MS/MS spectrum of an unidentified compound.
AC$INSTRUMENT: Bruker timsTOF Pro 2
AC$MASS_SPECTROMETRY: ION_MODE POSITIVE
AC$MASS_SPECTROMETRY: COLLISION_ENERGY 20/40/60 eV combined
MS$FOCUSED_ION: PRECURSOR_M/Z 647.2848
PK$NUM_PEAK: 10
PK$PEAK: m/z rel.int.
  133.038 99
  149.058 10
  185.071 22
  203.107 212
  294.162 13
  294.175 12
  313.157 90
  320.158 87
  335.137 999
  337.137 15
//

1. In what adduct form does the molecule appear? [2M+Na]+
2. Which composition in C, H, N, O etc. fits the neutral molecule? C18H20N2O3
3. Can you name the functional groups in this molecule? amide, benzene ring
4. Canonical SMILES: O=C(NC1(c2ccc3c(c2)OCCO3)CCCC1)c1ccc[nH]1
